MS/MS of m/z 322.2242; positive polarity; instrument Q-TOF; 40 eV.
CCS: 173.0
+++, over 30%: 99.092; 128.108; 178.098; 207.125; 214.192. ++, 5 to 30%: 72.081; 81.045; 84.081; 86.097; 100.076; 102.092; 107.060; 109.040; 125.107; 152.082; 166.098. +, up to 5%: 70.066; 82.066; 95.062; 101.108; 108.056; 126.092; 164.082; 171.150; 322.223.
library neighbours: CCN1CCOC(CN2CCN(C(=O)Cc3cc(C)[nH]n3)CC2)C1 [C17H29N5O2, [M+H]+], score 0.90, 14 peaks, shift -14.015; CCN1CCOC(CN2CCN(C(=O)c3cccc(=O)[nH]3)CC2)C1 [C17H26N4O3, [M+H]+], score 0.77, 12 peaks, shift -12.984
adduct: [M+H]+
neutral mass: 321.2165
candidate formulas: C16H27N5O2 (+1.4 ppm), C14H26F3N5 (+9.0 ppm), C16H32FNO2S (+9.8 ppm), C11H25F2N9 (-9.9 ppm); 11 CHNOPSFCl formulas within 10 ppm
formula: C16H27N5O2
fragments: 214.192 C11H24N3O+, 178.098 C9H12N3O+, 128.108 C7H14NO+
smiles: CCN1CCOC(CN2CCN(C(=O)Cc3ccn[nH]3)CC2)C1
